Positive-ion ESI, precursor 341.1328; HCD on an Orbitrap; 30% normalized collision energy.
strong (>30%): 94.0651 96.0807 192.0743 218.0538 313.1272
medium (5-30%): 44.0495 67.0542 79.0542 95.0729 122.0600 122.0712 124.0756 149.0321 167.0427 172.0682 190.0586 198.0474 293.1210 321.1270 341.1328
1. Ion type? [M+H]+
2. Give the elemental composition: C14H15F3N6O
3. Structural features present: amide, imidazole, trifluoromethyl
4. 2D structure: O=C(C1CCc2n[nH]nc2C1)N1CCn2c(cnc2C(F)(F)F)C1
